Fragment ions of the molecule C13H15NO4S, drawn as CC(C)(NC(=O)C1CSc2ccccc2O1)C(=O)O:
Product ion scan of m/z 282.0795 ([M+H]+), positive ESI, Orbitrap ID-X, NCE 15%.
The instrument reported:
<mz_array>236.074 151.021 282.080 264.069 58.065 208.079</mz_array>
<intensity_array>100 22 9 9 7 4</intensity_array>
